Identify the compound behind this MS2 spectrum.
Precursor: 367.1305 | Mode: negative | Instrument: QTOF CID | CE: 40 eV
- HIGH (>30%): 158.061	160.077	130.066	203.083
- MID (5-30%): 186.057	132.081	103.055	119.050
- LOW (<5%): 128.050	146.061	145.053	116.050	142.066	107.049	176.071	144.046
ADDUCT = [M-H]-
FORMULA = C20H20N2O5
SMILES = COc1ccc(CNC(=O)C2CC(=O)N(C)c3ccccc32)cc1C(=O)O
